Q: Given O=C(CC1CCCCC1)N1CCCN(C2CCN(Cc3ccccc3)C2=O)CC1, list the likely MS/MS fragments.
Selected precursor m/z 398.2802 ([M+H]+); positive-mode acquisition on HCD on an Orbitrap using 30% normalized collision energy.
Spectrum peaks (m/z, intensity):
274.1916[100] "C16H24N3O+";398.2802[21] "C24H36N3O2+";182.1539[14] "C11H20NO+"
251.2120[6] "C15H27N2O+";231.1495[4] "C14H19N2O+";217.1337[4] "C13H17N2O+"
127.1228[3] "C7H15N2+"
